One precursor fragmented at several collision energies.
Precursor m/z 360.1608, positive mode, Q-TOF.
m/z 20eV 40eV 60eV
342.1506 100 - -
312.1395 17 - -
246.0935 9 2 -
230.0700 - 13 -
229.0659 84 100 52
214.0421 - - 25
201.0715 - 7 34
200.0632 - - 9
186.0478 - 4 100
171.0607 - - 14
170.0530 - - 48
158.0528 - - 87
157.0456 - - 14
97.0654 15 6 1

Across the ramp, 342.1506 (C20H21FNO3+) is the base peak at the low end and 186.0478 (C12H7FO+) at the high end.
1. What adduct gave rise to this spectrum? [M+H]+
2. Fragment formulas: 342.1506 C20H21FNO3+, 312.1395 C19H19FNO2+, 229.0659 C14H10FO2+, 214.0421 C13H7FO2+, 201.0715 C13H10FO+, 186.0478 C12H7FO+, 171.0607 C12H8F+, 170.0530 C12H7F+
3. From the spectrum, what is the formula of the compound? C20H22FNO4
4. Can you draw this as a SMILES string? COc1ccc(-c2ccc(C(=O)NCC3(O)CCOCC3)c(F)c2)cc1
